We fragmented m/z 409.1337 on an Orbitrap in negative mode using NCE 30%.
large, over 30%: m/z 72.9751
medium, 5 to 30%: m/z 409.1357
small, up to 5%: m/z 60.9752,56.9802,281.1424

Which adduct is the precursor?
[M-H]-
Formulas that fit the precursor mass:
C21H22N4O3S (-0.7 ppm), C16H29Cl2N4O2P (+1.1 ppm), C22H28Cl2O3 (-1.4 ppm), C22H15FN8 (+1.5 ppm), C12H23ClN8O6 (-4.7 ppm); 86 CHNOPSFCl formulas within 5 ppm
State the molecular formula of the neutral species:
C21H22N4O3S
Which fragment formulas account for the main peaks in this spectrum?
72.9751 C2HOS-
2D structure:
O=C(Nc1cccc(C(=O)N2CCN(c3ccccn3)CC2)c1)C1=CSCCO1
What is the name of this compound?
N-{3-[4-(PYRIDIN-2-YL)PIPERAZINE-1-CARBONYL]PHENYL}-5,6-DIHYDRO-1,4-OXATHIINE-2-CARBOXAMIDE
